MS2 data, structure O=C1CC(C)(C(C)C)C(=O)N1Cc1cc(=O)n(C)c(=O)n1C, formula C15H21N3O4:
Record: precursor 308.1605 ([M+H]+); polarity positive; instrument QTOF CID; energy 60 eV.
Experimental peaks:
**m 5-30%** 77.0389 [C6H5+] 83.0497 [C5H7O+] 83.0860 [C6H11+] 84.0449 [C4H6NO+] 91.0549 [C7H7+] 93.0700 [C7H9+] 98.0966 [C6H12N+] 111.0809 [C7H11O+] 125.0713 [C6H9N2O+]
**s 30-100%** 96.0451 [C5H6NO+] 113.0715 [C5H9N2O+]
